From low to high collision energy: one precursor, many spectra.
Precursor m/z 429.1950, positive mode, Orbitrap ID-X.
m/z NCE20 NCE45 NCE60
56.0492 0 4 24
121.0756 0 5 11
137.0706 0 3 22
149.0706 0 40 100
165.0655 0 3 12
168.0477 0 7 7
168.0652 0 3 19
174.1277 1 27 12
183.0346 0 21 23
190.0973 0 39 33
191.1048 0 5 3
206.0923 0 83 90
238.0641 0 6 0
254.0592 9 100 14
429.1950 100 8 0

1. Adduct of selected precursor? [M+H]+
2. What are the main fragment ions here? 254.0592 C10H12N3O3S+, 190.0973 C10H12N3O+, 174.1277 C12H16N+, 56.0492 C3H6N+
3. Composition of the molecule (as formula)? C22H28N4O3S
4. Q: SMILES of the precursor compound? Cc1nnc(-c2c(S(=O)(=O)N3CCC(Cc4ccccc4)CC3)c(C)n(C)c2C)o1
